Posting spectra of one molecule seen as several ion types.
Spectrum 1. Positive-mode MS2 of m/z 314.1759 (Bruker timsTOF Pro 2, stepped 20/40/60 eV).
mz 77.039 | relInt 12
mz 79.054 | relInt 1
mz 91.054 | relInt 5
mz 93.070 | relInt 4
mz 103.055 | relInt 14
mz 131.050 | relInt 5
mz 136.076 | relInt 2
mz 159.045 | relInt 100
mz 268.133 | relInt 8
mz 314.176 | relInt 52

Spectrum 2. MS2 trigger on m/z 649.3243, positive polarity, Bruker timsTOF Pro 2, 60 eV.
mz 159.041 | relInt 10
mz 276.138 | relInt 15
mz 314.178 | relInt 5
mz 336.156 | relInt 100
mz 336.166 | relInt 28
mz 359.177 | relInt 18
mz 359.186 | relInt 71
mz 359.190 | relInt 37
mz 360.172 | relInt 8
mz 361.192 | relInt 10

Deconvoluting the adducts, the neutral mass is 313.1686 from 314.1759 as [M+H]+; 313.1675 from 649.3243 as [2M+Na]+.
Q: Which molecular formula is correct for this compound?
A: C19H23NO3
Q: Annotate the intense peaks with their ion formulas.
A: from the [M+H]+ precursor, 268.133 C17H18NO2+; 159.045 C10H7O2+; 131.050 C9H7O+; 103.055 C8H7+; 77.039 C6H5+
Q: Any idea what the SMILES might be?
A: C1C(OCC)CC12CCN(C(=O)c1c(C)oc3ccccc13)C2
Q: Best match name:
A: 2-ethoxy-6-(2-methyl-1-benzofuran-3-carbonyl)-6-azaspiro[3.4]octane
